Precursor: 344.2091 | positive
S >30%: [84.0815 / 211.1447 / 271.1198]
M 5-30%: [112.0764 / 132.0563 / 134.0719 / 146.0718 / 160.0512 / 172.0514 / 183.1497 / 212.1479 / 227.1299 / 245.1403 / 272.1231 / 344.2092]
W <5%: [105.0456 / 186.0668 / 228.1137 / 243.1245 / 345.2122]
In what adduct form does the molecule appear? [M+H]+. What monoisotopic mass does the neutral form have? 343.2008. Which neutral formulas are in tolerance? C18H25N5O2 (+2.9 ppm), C14H31ClFN3O3 (-5.8 ppm), C15H29N5O2S (-6.9 ppm), C15H31F2NO3S (+7.4 ppm); 27 CHNOPSFCl formulas within 10 ppm. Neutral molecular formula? C18H25N5O2. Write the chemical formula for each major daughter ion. 271.1198 C14H15N4O2+, 211.1447 C11H19N2O2+, 134.0719 C7H8N3+, 112.0764 C6H10NO+, 84.0815 C5H10N+. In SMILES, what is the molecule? CC(C)CNC(=O)N1CCCC(C(=O)Nc2ccc3c[nH]nc3c2)C1. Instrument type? Bruker timsTOF Pro 2. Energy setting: stepped 20/40/60 eV. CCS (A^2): 190.9.
